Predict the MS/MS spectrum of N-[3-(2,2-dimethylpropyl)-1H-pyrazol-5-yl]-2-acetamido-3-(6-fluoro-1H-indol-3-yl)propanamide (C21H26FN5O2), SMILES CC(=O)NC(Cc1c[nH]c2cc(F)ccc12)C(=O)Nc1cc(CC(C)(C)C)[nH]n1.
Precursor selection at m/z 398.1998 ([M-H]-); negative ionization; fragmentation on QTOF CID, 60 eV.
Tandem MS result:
(95.048, 3)|(98.024, 6)|(136.087, 2)|(152.119, 100)|(178.098, 3)|(209.141, 25).
CCS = 218.0
